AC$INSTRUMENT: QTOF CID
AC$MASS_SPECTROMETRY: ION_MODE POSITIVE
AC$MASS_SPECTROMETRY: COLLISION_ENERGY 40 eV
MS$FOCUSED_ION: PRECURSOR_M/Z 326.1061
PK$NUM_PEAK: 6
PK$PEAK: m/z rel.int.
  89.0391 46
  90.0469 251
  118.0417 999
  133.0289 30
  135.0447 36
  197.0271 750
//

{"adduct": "[M+H]+", "candidate_formulas": "C15H19NO5S (+1.3 ppm), C13H21F2NO2S2 (+2.0 ppm), C12H20FNO6S (-2.2 ppm), C8H17ClFN9S (-3.7 ppm), C16H20FNOS2 (+5.5 ppm); 58 CHNOPSFCl formulas within 10 ppm", "formula": "C15H19NO5S", "smiles": "COC(=O)C1CCCN1C(=O)c1cccc(CS(C)(=O)=O)c1", "name": "methyl 1-[3-(methanesulfonylmethyl)benzoyl]pyrrolidine-2-carboxylate"}
